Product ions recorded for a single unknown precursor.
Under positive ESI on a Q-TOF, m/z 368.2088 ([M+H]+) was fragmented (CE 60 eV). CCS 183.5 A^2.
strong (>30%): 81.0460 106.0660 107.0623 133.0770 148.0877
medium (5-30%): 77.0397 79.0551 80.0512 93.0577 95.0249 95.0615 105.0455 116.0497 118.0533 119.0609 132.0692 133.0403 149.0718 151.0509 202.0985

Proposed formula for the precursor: C20H26N5O2+. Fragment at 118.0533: C7H6N2+. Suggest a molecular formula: C20H25N5O2. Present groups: pyridine; pyrazole. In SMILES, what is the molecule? Cc1ccc(-c2noc(C3CCCOC3c3ccnn3C(C)C)n2)nc1C. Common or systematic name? 2,3-dimethyl-6-{5-[(2R,3R)-2-[1-(propan-2-yl)-1H-pyrazol-5-yl]oxan-3-yl]-1,2,4-oxadiazol-3-yl}pyridine.
